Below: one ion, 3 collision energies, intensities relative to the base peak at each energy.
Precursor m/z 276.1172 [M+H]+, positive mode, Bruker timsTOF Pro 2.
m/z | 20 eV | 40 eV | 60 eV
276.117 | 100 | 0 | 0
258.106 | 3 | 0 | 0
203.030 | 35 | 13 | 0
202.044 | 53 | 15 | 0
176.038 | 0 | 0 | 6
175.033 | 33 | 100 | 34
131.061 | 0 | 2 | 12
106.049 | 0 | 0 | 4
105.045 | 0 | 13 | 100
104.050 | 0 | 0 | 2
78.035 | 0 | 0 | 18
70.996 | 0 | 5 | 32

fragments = 202.044 C10H8N3S+; 175.033 C9H7N2S+; 78.035 C5H4N+
formula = C14H17N3OS
smiles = CC(C)CNC(=O)Cc1csc(-c2ccccn2)n1
